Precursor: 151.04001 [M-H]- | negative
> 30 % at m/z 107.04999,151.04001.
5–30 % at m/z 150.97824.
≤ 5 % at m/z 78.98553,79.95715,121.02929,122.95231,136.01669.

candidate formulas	C8H8O3 (-0.4 ppm), C6H10F2S (+1.0 ppm)
formula	C8H8O3
neutral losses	CO2 (carbon dioxide) to 107.04999
class	Benzene and substituted derivatives
name	mandelic acid
smiles	O=C(O)C(O)c1ccccc1
instrument	Orbitrap ID-X
collision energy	NCE 15
